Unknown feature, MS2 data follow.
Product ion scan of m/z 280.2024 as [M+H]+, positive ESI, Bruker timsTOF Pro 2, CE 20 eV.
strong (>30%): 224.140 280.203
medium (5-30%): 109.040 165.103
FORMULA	C15H25N3O2
SMILES	C1OCC(NC(=O)c2cnn(C(C)(C)C)c2C)C1(C)C
NAME	1-tert-butyl-N-(4,4-dimethyloxolan-3-yl)-5-methyl-1H-pyrazole-4-carboxamide
